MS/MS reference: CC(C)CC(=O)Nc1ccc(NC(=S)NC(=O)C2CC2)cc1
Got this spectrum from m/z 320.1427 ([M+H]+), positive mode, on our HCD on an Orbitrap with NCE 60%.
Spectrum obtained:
93.0572:999 57.0698:598 69.0333:574 109.0759:509 44.0131:457 193.1335:394 86.0599:390 151.0323:353
